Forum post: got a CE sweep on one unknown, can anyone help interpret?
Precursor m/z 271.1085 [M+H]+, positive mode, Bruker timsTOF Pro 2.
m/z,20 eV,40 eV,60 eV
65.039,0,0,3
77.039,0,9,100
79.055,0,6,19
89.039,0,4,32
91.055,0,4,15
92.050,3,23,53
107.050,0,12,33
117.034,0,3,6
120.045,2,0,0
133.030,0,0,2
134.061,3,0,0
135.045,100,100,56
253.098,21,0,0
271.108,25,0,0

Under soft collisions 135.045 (C8H7O2+) leads; under hard collisions 77.039 (C6H5+) leads.
FORMULA	C15H14N2O3
SMILES	Cc1cccc(C(=O)NCc2cccc(C(=O)O)c2)n1
